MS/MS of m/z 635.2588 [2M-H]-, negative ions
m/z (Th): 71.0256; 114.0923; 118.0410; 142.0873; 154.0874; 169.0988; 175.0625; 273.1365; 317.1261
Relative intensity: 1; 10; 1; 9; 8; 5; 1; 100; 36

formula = C15H18N4O4
precursor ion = C30H35N8O8-
fragments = 317.1261 C15H17N4O4-; 273.1365 C14H17N4O2-; 154.0874 C8H12NO2-; 142.0873 C7H12NO2-; 114.0923 C6H12NO-
smiles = CC(C)(C)C(C(=O)O)C(=O)NCc1nc(-c2ccncc2)no1
instrument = Bruker timsTOF Pro 2
collision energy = 20/40/60 eV combined
ccs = 247.5
